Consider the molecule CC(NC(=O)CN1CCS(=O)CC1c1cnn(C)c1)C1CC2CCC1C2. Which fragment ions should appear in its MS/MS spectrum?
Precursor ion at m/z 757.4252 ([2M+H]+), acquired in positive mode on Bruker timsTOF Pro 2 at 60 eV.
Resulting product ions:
High (> 30 %): 209.1652 [C12H21N2O+], 223.1814 [C13H23N2O+], 271.1475 [C13H23N2O2S+]. Mid (5–30 %): 77.0063 [C2H5OS+], 81.0715 [C6H9+], 82.0663 [C5H8N+], 99.0544 [C4H7N2O+], 101.0701 [C4H9N2O+], 109.0773 [C6H9N2+], 123.1154 [C9H15+], 149.0390, 157.0433 [C6H9N2OS+], 195.1506 [C11H19N2O+].
Ion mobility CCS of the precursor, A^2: 272.7
